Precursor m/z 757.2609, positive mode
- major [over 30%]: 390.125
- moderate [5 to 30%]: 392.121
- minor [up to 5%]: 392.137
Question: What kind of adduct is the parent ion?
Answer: [2M+Na]+
Question: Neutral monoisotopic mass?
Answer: 367.1354
Question: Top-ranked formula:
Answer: C20H21N3O2S
Question: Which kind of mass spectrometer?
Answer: Bruker timsTOF Pro 2
Question: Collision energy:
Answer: 40 eV
Question: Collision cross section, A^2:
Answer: 283.5
